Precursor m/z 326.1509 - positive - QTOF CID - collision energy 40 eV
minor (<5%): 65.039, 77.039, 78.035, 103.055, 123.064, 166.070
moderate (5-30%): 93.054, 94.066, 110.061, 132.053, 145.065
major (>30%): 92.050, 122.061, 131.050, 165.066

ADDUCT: [M+H]+
FORMULA: C18H19N3O3
SMILES: c1(OC)ncccc1CNC(=O)N(C)Cc1cc2ccccc2o1
